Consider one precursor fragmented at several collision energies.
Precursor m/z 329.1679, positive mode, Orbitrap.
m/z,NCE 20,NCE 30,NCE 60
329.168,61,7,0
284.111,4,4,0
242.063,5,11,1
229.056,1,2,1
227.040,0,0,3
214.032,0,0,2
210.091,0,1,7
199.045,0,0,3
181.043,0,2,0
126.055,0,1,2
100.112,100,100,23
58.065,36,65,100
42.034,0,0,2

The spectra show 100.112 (C6H14N+) as the strongest signal at low energy, with 58.065 (C3H8N+) taking its place at high energy.
{"adduct": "[M+H]+", "formula": "C19H24N2OS", "class": "Phenothiazines", "smiles": "COc1ccc2c(c1)N(CC(C)CN(C)C)c1ccccc1S2", "name": "Levomepromazine"}
